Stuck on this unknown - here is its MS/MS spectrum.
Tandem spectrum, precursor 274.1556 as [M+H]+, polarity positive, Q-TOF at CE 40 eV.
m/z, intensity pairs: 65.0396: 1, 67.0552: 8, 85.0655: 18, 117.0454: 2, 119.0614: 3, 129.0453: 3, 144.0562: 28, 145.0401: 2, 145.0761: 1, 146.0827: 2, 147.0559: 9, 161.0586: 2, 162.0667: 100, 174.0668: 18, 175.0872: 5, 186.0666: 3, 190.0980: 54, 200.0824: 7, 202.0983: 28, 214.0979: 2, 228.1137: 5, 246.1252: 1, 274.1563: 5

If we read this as [M+H]+, the neutral should be 274.1556 - 1.0073 = 273.1483 Da.
Candidates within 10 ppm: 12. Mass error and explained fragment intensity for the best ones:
C15H19N3O2 +2.2 ppm, 95%
C10H20ClN7 +5.3 ppm, 74%
C8H16FN9O +7.8 ppm, 48%
The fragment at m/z 85.0655 argues against C10H20ClN7, since only C15H19N3O2 gives a fit, namely C5H9O+.
Fragments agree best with C15H19N3O2, which has 8 rings plus double bonds and a +2.2 ppm error.
Product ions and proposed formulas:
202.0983 C11H12N3O+, loss of C4H8O
200.0824 C11H10N3O+, loss of C4H10O
190.0980 C10H12N3O+, loss of C5H8O
174.0668 C9H8N3O+, loss of C6H12O
162.0667 C8H8N3O+, loss of C7H12O
147.0559 C8H7N2O+, loss of C7H13NO
144.0562 C8H6N3+, loss of C7H14O2
85.0655 C5H9O+, loss of C10H11N3O
67.0552 C5H7+, loss of C10H13N3O2
Annotation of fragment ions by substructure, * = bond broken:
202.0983 *CNc1nc2ccccc2n(CC)c1=O
200.0824 *CNc1nc2ccccc2n(CC)c1=O
190.0980 *Nc1nc2ccccc2n(CC)c1=O
162.0667 *Nc1nc2ccccc2n(*)c1=O
In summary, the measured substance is CCn1c(=O)c(NCC2CCCO2)nc2ccccc21, of composition C15H19N3O2.
